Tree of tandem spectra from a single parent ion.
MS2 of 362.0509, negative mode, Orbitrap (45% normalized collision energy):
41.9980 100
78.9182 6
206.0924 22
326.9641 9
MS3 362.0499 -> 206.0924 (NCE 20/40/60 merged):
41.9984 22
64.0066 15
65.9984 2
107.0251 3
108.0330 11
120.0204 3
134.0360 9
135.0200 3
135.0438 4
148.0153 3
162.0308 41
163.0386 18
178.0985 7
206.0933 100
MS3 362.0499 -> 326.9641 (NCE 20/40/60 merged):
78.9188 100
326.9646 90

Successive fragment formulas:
C16H17BrN3O2- -(C6H5Br)-> C10H12N3O2-
C16H17BrN3O2- -(C2H11)-> C14H6BrN3O2-
1. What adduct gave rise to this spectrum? [M-H]-
2. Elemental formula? C16H18BrN3O2
3. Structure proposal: CC(C)CN1CC2=C(C1=O)C(c1ccc(Br)cc1)NC(=O)N2
